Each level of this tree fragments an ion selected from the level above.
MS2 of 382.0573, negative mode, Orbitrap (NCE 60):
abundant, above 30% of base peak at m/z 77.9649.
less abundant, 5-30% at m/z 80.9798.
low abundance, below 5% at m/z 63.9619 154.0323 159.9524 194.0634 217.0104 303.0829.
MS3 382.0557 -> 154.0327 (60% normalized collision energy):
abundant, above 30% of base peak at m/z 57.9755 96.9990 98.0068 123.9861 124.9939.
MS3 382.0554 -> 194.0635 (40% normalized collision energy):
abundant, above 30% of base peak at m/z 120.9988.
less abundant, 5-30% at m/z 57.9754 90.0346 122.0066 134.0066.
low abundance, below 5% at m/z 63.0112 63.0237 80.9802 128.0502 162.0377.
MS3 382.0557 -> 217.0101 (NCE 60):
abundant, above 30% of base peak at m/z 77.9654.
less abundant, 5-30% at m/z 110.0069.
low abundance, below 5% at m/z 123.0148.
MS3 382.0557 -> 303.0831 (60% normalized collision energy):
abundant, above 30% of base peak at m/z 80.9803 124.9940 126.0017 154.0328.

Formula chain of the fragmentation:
C12H20N3O5S3- -(C5H11NO3S)-> C7H9N2O2S2-
C12H20N3O5S3- -(HNO2S)-> C12H19N2O3S2-
ADDUCT	[M-H]-
FORMULA	C12H21N3O5S3
SMILES	CCNC1CN(CCCOC)S(=O)(=O)c2sc(S(N)(=O)=O)cc21
NAME	Brinzolamide
